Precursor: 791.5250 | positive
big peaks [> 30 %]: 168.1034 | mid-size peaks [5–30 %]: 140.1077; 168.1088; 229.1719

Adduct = [2M+H]+
Formula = C24H33N3O2
Fragments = 229.1719 C15H21N2+; 168.1034 C9H14NO2+; 140.1077 C8H14NO+
Smiles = C1CN(C(=O)C2CCCCN2C(=O)CC)CCC1c1c[nH]c2c(CC)cccc12
Instrument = Bruker timsTOF Pro 2
Collision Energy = 40 eV
Ccs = 287.3
